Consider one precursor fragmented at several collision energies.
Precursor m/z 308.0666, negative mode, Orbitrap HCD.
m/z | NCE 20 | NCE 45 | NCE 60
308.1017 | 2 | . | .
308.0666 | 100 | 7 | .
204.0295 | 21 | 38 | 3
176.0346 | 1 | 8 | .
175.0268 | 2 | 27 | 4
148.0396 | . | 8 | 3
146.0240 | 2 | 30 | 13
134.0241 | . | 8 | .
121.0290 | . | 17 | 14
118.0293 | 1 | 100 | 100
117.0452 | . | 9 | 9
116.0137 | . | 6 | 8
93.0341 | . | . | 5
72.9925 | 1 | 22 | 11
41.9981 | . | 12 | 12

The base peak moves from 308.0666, C16H10N3O4-, at the lowest energy to 118.0293, C7H4NO-, at the highest.
ADDUCT	[M-H]-
FRAGMENTS	146.0240 C8H4NO2-; 121.0290 C7H5O2-; 118.0293 C7H4NO-; 41.9981 CNO-
FORMULA	C16H11N3O4
NAME	N-[3-(PYRIDIN-2-YL)-1,2-OXAZOL-5-YL]-2H-1,3-BENZODIOXOLE-5-CARBOXAMIDE
SMILES	O=C(Nc1cc(-c2ccccn2)no1)c1ccc2c(c1)OCO2
